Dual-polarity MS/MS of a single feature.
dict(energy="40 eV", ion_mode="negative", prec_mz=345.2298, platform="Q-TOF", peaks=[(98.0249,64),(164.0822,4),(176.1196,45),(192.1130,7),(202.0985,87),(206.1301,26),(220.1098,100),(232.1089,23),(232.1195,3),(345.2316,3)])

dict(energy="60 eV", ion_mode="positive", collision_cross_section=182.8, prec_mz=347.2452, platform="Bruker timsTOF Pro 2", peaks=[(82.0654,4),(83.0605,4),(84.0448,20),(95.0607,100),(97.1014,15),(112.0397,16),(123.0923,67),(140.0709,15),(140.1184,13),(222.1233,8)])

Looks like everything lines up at 346.2371 from 345.2298 as [M-H]-; 346.2379 from 347.2452 as [M+H]+ neutral.
{"formula": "C19H30N4O2", "fragments": "from the [M+H]+ precursor, 123.0923 C7H11N2+, 112.0397 C5H6NO2+, 97.1014 C7H13+, 95.0607 C5H7N2+, 84.0448 C4H6NO+", "name": "N-[3-(5-methyl-1H-pyrazol-4-yl)propyl]-1-(4-methylcyclohexyl)-5-oxopyrrolidine-3-carboxamide", "smiles": "Cc1[nH]ncc1CCCNC(=O)C1CC(=O)N(C2CCC(C)CC2)C1"}
